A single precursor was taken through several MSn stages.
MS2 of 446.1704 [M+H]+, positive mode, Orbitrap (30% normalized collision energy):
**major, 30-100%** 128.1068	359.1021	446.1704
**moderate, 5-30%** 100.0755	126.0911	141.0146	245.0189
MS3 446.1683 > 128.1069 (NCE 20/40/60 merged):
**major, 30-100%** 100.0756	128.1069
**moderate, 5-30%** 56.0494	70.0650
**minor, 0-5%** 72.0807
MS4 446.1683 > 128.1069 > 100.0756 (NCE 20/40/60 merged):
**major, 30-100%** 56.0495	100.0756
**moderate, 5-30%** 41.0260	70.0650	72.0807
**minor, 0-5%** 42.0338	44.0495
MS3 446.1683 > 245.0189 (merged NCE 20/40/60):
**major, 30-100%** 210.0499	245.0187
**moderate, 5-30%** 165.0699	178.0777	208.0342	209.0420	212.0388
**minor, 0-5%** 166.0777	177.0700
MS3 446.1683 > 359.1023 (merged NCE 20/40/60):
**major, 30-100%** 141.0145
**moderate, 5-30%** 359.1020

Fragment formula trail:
C23H26F2N3O2S+ -(C16H12F2N2OS)-> C7H14NO+ -(C2H4)-> C5H10NO+
C23H26F2N3O2S+ -(C4H9NO)-> C19H17F2N2OS+
Provide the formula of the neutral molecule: C23H25F2N3O2S
Report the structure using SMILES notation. Cc1ccc(C)c2sc(N(CCCN3CCOCC3)C(=O)c3ccc(F)cc3F)nc12
